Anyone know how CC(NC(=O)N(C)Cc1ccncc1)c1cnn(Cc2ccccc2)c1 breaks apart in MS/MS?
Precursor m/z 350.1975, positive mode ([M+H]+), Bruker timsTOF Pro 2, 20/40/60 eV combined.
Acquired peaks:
**s (30-100%)** 91.0543 185.1079 166.0981
**m (5-30%)** 121.0764 350.1974
**w (0-5%)** 80.0497 192.1133
CCS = 174.7
